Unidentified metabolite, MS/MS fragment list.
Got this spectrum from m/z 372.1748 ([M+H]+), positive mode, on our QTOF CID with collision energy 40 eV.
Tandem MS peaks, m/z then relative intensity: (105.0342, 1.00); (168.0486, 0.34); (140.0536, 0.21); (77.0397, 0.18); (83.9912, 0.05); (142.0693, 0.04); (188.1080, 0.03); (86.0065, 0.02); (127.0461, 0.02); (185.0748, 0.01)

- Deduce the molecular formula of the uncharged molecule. C20H25N3O2S
- Elucidated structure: CC(C)(C)c1ncc(C(=O)NC2CCN(C(=O)c3ccccc3)CC2)s1
